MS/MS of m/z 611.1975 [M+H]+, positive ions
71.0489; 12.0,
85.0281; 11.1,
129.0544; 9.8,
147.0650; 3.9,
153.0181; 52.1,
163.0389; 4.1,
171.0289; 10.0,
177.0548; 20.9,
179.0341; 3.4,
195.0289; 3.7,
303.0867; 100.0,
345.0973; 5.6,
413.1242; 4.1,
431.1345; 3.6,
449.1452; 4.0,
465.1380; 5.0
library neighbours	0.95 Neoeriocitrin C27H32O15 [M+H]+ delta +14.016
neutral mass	610.1898
candidate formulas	C28H34O15 (+0.7 ppm), C38H30ClF3O2 (+2.6 ppm), C25H33Cl2FN10OS (-3.0 ppm), C37H32ClFO5 (-3.3 ppm); 451 CHNOPSFCl formulas within 5 ppm
formula	C28H34O15
fragments	345.0973 C18H17O7+, 303.0867 C16H15O6+, 177.0548 C10H9O3+, 171.0289 C7H7O5+, 153.0181 C7H5O4+, 129.0544 C6H9O3+, 85.0281 C4H5O2+, 71.0489 C4H7O+
class	Phenylpropanoids and polyketides > Flavonoids > Flavonoid glycosides
np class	Shikimates and Phenylpropanoids / Flavonoids
smiles	c1(OC2OC(CO)C(O)C(O)C2OC2OC(C)C(O)C(O)C2O)cc(O)c2c(c1)OC(c1ccc(OC)c(O)c1)CC2=O
name	Neohesperidin
main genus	Citrus
instrument	Orbitrap ID-X
collision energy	NCE 15/20/60 merged
